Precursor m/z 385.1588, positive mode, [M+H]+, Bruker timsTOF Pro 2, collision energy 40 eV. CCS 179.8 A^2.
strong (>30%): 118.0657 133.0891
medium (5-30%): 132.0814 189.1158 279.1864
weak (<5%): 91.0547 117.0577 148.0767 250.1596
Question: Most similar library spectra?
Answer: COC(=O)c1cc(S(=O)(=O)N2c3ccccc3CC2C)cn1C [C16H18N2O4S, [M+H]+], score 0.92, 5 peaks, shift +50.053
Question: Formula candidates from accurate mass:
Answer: C13H23ClF6N4 (-0.1 ppm), C15H30Cl2N4OS (-0.6 ppm), C11H25N6O7P (-1.8 ppm), C21H24N2O3S (+2.0 ppm); 112 CHNOPSFCl formulas within 10 ppm
Question: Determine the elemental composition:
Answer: C21H24N2O3S
Question: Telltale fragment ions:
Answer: 91.0547 = benzyl/tropylium
Question: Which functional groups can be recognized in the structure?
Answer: amide; aniline nitrogen; sulfonamide; benzene ring
Question: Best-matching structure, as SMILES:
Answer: CC(=O)N1CCc2ccc(S(=O)(=O)N3c4ccccc4CC3C)cc2CC1
